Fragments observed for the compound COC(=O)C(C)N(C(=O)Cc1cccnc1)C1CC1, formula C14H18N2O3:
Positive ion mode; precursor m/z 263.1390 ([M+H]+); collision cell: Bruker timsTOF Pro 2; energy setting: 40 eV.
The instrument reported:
**30-100%** 120.045 [C7H6NO+] 93.057 [C6H7N+] 92.049 [C6H6N+]
**5-30%** 84.081 [C5H10N+]
**0-5%** 147.092 [C9H11N2+] 132.082 119.061 [C7H7N2+] 106.065 [C7H8N+] 104.049 [C7H6N+] 65.039 [C5H5+]
